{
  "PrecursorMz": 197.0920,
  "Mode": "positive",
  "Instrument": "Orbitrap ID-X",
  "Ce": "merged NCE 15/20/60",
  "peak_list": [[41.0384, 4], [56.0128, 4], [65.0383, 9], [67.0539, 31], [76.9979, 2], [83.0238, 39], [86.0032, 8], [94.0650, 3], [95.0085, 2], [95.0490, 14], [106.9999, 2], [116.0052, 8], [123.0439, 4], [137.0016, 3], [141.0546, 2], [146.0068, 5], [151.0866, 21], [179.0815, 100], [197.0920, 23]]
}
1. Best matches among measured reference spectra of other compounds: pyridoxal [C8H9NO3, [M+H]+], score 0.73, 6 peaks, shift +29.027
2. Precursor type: [M+H]+
3. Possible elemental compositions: C9H12N2O3 (-0.4 ppm), C7H14F2N2S (+0.8 ppm)
4. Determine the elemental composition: C9H12N2O3
5. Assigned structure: o1nc(C)nc1C1C(C(=O)O)C1(C)C
